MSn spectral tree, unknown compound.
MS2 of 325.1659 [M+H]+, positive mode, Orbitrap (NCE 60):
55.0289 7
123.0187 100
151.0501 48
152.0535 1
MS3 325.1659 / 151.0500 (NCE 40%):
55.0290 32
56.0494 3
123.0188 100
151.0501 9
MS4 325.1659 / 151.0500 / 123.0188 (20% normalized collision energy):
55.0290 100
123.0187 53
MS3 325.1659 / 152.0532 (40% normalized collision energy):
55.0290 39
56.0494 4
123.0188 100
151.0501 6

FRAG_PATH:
C18H21N4O2+, minus C11H14N2 gives C7H7N2O2+, minus C2H4 gives C5H3N2O2+
Q: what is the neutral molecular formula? C18H20N4O2. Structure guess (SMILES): O=C(c1cnn2c1OCCC2)N1CCN(C2CC2)c2ccccc21.
